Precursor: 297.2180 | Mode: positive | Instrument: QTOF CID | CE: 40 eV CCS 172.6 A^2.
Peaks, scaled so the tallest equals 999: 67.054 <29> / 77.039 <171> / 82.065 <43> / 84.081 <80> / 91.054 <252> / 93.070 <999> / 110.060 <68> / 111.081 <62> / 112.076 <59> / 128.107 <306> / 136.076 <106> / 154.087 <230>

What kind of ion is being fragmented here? [M+H]+. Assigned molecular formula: C16H28N2O3. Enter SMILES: CCOC1CC(CCNC(=O)N2C3CCC2CC(O)C3)C1. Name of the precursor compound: N-[2-(3-ethoxycyclobutyl)ethyl]-3-hydroxy-8-azabicyclo[3.2.1]octane-8-carboxamide.
